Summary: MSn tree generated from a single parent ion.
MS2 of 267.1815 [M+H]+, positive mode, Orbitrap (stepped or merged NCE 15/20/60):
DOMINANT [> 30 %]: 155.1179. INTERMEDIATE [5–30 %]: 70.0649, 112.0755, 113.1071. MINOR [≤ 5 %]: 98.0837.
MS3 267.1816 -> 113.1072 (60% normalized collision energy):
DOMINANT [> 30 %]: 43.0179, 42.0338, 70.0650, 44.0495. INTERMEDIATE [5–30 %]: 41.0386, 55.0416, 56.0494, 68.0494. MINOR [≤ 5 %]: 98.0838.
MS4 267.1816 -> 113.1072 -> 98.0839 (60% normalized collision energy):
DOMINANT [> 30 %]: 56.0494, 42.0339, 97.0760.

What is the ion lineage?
C13H23N4O2+ -(C7H10N2O2)-> C6H13N2+ -(CH3)-> C5H10N2+
Molecular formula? C13H22N4O2
Q: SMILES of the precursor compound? CC(=O)N1CCN(C(C)c2nc(C(C)C)no2)CC1
